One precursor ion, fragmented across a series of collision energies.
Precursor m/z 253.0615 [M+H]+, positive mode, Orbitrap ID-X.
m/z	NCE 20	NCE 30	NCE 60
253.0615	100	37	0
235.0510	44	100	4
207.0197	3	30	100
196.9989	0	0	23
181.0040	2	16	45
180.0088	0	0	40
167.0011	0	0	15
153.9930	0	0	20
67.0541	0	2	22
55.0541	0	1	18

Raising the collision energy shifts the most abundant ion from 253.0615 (C9H12F3N2OS+) to 207.0197 (C7H6F3N2S+).
{"formula": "C9H11F3N2OS", "smiles": "OC1CCCN(c2ncc(C(F)(F)F)s2)C1"}
